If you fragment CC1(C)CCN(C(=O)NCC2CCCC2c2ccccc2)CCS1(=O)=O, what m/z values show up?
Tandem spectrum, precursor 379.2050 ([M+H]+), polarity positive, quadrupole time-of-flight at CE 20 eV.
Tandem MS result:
mz=178.090; y=999 / mz=379.206; y=66 / mz=122.028; y=52
CCS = 187.4
